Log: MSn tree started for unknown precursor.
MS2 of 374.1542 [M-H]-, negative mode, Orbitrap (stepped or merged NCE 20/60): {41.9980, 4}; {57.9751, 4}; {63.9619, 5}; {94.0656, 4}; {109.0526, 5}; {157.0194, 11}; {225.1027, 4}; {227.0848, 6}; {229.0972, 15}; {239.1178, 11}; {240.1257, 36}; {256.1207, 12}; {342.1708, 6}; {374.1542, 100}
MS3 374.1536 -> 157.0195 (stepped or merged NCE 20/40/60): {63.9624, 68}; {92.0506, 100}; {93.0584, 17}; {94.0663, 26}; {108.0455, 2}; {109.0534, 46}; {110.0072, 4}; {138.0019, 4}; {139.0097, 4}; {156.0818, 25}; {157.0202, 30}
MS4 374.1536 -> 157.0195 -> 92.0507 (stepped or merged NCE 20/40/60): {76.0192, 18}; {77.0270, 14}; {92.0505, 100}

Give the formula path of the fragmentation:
C19H24N3O3S- -(C13H17N2O)-> C6H7NO2S- -(HO2S)-> C6H6N-
1. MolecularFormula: C19H25N3O3S
2. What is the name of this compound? N-(2,3-DIMETHYLPHENYL)-3,5-DIMETHYL-4-(PYRROLIDINE-1-SULFONYL)-1H-PYRROLE-2-CARBOXAMIDE
3. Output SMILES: O=S(=O)(c1c(C)[nH]c(C(=O)Nc2cccc(C)c2C)c1C)N1CCCC1
